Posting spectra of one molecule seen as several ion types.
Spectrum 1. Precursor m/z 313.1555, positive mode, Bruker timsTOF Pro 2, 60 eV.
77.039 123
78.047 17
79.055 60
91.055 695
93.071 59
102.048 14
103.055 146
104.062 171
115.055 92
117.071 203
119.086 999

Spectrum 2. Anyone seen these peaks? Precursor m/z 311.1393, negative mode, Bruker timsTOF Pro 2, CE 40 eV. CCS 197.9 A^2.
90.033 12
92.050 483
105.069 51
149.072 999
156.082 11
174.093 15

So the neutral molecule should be 312.1482 from 313.1555 as [M+H]+; 312.1466 from 311.1393 as [M-H]-.
{"formula": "C18H20N2O3", "fragments": "from the [M-H]- precursor, 149.072 C8H9N2O-, 105.069 C8H9-, 92.050 C6H6N-", "smiles": "c1(C)ccc(C)c(CN(C)C(=O)c2ccc(C(=O)O)c(C)n2)c1", "name": "6-{[(2,5-dimethylphenyl)methyl](methyl)carbamoyl}-2-methylpyridine-3-carboxylic acid"}
